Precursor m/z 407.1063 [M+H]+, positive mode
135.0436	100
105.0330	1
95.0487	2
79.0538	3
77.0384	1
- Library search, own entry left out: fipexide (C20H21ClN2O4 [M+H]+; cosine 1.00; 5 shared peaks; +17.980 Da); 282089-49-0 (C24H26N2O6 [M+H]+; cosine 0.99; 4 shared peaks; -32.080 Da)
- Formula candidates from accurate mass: C22H18N2O4S (+0.7 ppm), C13H22Cl2F2N4O4 (+1.0 ppm), C15H22ClF3O7 (-3.9 ppm), C15H21ClFN4O4P (+4.2 ppm); 108 CHNOPSFCl formulas within 5 ppm
- Formula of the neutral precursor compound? C22H18N2O4S
- Proposed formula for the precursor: C22H19N2O4S+
- What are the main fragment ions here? 135.0436 C8H7O2+; 79.0538 C6H7+
- Structure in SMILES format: O=C1C(c2cccs2)N(Cc2ccc3c(c2)OCO3)C(=O)CN1c1ccccc1
- Any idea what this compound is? 4-[(2H-1,3-BENZODIOXOL-5-YL)METHYL]-1-PHENYL-3-(THIOPHEN-2-YL)PIPERAZINE-2,5-DIONE
- Which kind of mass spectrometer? Orbitrap ID-X
- Which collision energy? 60% (normalized)
